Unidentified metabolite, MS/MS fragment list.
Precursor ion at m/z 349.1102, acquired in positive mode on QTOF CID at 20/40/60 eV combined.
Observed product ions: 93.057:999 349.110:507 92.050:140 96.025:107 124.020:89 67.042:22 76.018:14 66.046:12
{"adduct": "[M+H]+", "formula": "C19H13FN4O2", "smiles": "Fc1cncc(-c2nc(-c3cccc(OCc4cccnc4)c3)no2)c1"}
